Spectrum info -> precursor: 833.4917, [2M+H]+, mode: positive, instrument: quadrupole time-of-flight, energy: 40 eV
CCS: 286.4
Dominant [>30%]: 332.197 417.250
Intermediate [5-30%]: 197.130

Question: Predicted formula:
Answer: C22H32N4O4
Question: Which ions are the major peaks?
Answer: 332.197 C18H26N3O3+; 197.130 C10H17N2O2+
Question: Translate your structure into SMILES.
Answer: CC(C)NC(=O)N1CCCC(C(=O)Nc2cccc(OCC(=O)N3CCCC3)c2)C1
